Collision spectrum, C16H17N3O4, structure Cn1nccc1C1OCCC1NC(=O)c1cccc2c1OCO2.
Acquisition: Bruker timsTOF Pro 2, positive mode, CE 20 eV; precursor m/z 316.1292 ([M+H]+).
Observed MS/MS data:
+++ (> 30 %): 316.1294 [C16H18N3O4+]; 149.0237 [C8H5O3+] | ++ (5–30 %): 298.1198 [C16H16N3O3+]; 234.0766 [C12H12NO4+]; 151.0870 [C8H11N2O+]; 150.1030 [C8H12N3+]
